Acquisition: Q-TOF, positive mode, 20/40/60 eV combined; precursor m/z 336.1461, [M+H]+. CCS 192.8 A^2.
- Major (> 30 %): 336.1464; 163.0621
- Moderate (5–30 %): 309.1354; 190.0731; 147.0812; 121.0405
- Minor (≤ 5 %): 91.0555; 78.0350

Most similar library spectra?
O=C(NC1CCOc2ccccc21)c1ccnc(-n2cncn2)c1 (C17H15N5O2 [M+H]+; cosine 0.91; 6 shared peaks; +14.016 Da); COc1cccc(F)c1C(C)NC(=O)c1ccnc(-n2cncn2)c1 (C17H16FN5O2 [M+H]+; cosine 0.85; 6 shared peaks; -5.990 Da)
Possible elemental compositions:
C12H22ClF4N3O (+0.2 ppm), C18H17N5O2 (+1.8 ppm), C12H25ClF3N3S (-6.4 ppm); 50 CHNOPSFCl formulas within 10 ppm
What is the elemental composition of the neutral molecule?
C18H17N5O2
Assign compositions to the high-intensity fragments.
190.0731 C8H8N5O+, 147.0812 C10H11O+, 121.0405 C6H5N2O+
Best-matching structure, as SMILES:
O=C(NC1CCCOc2ccccc21)c1ccnc(-n2cncn2)c1
